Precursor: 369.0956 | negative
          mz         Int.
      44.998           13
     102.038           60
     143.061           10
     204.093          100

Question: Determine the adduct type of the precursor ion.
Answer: [M+Cl]-
Question: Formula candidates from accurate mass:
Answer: C16H19FN4OS (-0.5 ppm), C8H21ClF2N8S (-1.3 ppm), C18H23ClN2S (-2.5 ppm), C13H17F3N4O3 (+2.8 ppm), C15H23FO5S (+3.5 ppm); 34 CHNOPSFCl formulas within 5 ppm
Question: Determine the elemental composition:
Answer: C16H19FN4OS
Question: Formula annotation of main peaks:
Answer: 204.093 C11H11FN3-, 102.038 C4H8NS-
Question: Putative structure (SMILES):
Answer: Cc1cc(C)n(-c2ccc(NC(=O)N3CCSCC3)cc2F)n1
Question: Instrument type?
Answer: Orbitrap ID-X
Question: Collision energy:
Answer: 60% (normalized)
